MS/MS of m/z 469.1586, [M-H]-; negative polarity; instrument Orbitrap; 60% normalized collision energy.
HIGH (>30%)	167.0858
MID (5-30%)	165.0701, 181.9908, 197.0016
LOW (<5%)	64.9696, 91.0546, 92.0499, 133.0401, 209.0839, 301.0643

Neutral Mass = 470.1664
Formula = C28H26N2O3S
Precursor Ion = C28H25N2O3S-
Fragments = 301.0643 C15H13N2O3S-, 197.0016 C7H5N2O3S-, 181.9908 C7H4NO3S-, 91.0546 C7H7-
Smiles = O=C(Nc1ccc(S(=O)(=O)NCCc2ccccc2)cc1)C(c1ccccc1)c1ccccc1
